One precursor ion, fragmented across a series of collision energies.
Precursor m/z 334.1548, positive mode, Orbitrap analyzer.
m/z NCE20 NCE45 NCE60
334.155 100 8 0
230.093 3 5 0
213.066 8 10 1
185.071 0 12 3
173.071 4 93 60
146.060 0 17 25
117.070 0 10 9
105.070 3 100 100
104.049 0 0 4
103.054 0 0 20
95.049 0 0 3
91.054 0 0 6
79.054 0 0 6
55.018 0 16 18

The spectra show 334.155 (C20H20N3O2+) as the strongest signal at low energy, with 105.070 (C8H9+) taking its place at high energy.
Precursor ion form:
[M+H]+
Chemical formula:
C20H19N3O2
Propose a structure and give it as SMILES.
CC(NC(=O)Cn1cnc(-c2ccccc2)cc1=O)c1ccccc1
